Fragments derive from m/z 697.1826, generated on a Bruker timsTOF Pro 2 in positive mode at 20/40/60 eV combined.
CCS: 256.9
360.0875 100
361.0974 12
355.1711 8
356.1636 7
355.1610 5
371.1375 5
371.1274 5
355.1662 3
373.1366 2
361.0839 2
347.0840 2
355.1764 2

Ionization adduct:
[2M+Na]+
Calculate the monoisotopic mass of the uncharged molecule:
337.0984
Provide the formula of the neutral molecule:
C16H19NO5S
Top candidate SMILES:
CCOc1ccc(OCC)c(S(=O)(=O)Nc2cccc(O)c2)c1
